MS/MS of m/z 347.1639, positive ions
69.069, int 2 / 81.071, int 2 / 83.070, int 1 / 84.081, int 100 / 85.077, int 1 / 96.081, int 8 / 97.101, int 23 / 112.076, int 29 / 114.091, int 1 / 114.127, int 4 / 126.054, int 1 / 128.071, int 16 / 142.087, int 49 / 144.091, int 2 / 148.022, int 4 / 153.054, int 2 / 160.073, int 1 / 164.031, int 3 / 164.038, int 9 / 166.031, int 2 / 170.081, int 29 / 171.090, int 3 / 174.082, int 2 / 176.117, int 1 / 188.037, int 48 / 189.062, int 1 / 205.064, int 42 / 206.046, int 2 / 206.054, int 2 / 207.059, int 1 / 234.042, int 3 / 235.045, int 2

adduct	[M+H]+
formula	C15H26N2O5S
precursor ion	C15H27N2O5S+
fragments	205.064 C7H13N2O3S+; 188.037 C7H10NO3S+; 170.081 C8H12NO3+; 142.087 C7H12NO2+; 128.071 C6H10NO2+; 112.076 C6H10NO+; 97.101 C7H13+; 84.081 C5H10N+
diagnostic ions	84.081 = tetrahydropyridinium (piperidine type)
smiles	CC1CCC(NS(=O)(=O)CC(=O)N2CCCCC2C(=O)O)CC1
name	1-{2-[(4-methylcyclohexyl)sulfamoyl]acetyl}piperidine-2-carboxylic acid
instrument	Bruker timsTOF Pro 2
collision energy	40 eV
ccs	184.1
